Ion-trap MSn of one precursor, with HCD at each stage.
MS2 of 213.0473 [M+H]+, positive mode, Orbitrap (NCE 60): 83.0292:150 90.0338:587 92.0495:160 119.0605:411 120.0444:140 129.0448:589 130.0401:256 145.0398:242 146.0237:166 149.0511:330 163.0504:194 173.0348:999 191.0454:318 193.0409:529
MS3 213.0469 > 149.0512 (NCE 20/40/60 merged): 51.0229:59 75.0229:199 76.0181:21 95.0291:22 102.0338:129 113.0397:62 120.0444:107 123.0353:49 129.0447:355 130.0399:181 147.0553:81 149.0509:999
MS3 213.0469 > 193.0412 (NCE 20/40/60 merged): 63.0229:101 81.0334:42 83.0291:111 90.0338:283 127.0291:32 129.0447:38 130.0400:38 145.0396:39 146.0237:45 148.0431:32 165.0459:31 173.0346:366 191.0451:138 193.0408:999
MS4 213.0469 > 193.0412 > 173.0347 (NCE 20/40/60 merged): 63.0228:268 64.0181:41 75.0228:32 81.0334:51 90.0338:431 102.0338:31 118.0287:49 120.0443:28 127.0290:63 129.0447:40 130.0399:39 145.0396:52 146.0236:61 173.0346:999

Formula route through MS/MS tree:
C9H7F2N2O2+ -(CHFO2)-> C8H6FN2+
C9H7F2N2O2+ -(FH)-> C9H6FN2O2+ -(FH)-> C9H5N2O2+
1. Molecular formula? C9H6F2N2O2
2. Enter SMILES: O=C(O)c1ccc2nc(C(F)F)[nH]c2c1
